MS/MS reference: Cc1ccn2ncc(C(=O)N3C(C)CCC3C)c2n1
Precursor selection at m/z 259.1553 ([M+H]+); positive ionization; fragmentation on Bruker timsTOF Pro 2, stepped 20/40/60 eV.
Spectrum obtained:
259.1565 95
160.0518 999
132.0562 75
105.0452 67
78.0342 23
